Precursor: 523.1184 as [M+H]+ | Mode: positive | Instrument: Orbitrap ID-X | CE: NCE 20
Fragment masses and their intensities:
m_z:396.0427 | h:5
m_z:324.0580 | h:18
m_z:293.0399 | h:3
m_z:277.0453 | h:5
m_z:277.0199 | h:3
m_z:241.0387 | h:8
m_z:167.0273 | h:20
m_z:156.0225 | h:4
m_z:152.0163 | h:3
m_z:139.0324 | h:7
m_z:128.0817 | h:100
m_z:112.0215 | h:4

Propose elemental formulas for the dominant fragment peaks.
396.0427 C14H14N5O5S2+; 324.0580 C12H14N5O2S2+; 241.0387 C8H9N4O3S+; 167.0273 C7H7N2OS+; 128.0817 C5H10N3O+
Calculated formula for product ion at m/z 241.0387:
C8H9N4O3S+
Formula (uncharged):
C19H22N8O6S2
Count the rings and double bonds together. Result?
13
Superclass/class:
Organoheterocyclic compounds > Lactams > Beta lactams
Which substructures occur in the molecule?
carboxylic acid, amide, lactam, alcohol, aniline nitrogen, thioether, pyrazole
Deduced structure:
CON=C(C(=O)NC1C(=O)N2C(C(=O)O)=C(Cn3ccc(=N)n3CCO)CSC12)c1csc(N)n1
Name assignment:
cefoselisum
